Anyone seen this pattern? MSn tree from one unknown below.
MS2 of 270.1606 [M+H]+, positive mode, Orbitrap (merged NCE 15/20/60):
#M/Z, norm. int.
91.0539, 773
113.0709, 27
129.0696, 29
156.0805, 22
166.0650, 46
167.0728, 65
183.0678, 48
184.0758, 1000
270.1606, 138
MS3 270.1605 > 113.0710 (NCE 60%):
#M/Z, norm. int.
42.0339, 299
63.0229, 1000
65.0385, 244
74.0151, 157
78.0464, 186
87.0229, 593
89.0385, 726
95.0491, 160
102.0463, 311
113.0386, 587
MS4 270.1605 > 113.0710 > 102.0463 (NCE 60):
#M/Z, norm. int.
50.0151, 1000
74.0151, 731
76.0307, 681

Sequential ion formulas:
C16H20N3O+ -(C11H11N)-> C5H9N2O+
Empirical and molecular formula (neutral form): C16H19N3O. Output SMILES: O=C(c1cccn1Cc1ccccc1)N1CCNCC1.
